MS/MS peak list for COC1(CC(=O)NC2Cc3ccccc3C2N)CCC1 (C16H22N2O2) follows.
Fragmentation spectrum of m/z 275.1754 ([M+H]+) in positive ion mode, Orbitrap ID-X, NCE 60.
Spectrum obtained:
55.0544 4 C4H7+
67.0544 20 C5H7+
85.0650 17 C5H9O+
115.0547 15 C9H7+
117.0578 9 C8H7N+
130.0657 14 C9H8N+
132.0813 100 C9H10N+
141.0706 4
